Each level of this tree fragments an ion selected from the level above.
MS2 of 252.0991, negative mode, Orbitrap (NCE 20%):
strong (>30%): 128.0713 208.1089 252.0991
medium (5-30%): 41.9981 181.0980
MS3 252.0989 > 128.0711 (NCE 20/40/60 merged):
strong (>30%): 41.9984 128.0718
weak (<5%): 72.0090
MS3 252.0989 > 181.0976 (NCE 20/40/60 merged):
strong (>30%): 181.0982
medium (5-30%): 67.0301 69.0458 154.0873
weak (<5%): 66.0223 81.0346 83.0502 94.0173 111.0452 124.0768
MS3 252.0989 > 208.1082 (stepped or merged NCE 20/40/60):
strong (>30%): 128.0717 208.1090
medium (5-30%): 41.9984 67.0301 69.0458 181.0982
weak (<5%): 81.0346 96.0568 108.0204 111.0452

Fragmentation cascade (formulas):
C11H14N3O4- -(C5H4N2O2)-> C6H10NO2-
C11H14N3O4- -(CO2)-> C10H14N3O2-
- Adduct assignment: [M-H]-
- Identify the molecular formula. C11H15N3O4
- Please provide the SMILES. O=C(O)Cn1cc(NC(=O)C2CCCCO2)cn1
